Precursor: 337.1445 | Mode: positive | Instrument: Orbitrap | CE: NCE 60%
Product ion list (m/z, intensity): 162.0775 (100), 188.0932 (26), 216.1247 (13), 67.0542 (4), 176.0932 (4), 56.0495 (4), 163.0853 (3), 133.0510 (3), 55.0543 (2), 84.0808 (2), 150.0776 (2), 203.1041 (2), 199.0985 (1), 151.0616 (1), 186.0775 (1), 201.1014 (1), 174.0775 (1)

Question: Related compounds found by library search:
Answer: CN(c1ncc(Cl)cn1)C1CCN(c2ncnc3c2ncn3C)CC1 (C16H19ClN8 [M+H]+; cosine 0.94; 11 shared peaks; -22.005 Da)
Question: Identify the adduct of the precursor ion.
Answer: [M+H]+
Question: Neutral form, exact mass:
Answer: 336.1368
Question: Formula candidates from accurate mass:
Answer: C15H26Cl2N2O2 (+0.3 ppm), C14H20N6O2S (+1.1 ppm), C13H22ClFN4O3 (+2.3 ppm), C19H25FS2 (-2.8 ppm), C15H22F2O6 (-3.6 ppm); 31 CHNOPSFCl formulas within 5 ppm
Question: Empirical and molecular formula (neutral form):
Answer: C14H20N6O2S
Question: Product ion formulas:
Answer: 216.1247 C11H14N5+, 188.0932 C9H10N5+, 162.0775 C7H8N5+
Question: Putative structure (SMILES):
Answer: Cn1ncc2c(N3CCC(NS(=O)(=O)C4CC4)CC3)ncnc21
